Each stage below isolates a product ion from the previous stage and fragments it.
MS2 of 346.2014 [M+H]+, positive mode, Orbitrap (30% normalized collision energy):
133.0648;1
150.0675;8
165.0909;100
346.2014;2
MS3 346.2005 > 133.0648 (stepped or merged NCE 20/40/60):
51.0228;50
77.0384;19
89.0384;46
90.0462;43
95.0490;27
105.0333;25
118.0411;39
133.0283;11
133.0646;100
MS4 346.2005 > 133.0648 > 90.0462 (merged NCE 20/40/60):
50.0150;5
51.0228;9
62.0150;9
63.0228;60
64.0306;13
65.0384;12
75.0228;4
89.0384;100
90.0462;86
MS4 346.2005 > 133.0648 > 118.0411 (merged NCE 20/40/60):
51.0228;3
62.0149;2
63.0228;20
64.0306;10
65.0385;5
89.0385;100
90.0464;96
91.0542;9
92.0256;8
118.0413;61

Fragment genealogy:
C20H28NO4+ -(C11H19NO3)-> C9H9O+ -(C2H3O)-> C7H6+
C20H28NO4+ -(C11H19NO3)-> C9H9O+ -(CH3)-> C8H6O+
formula	C20H27NO4
class	Benzene and substituted derivatives / Methoxybenzenes
smiles	COc1ccc(CCNCC(O)COc2cccc(C)c2)cc1OC
name	Bevantolol
